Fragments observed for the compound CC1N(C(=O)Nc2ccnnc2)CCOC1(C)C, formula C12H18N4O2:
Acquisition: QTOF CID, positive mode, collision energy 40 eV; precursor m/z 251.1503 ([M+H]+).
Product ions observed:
high, above 30% of base peak at m/z 122.0357.
mid, 5-30% at m/z 87.0810 130.1238 88.0398 70.0295.
low, below 5% at m/z 97.0401 69.0704 156.1019.
CCS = 162.9
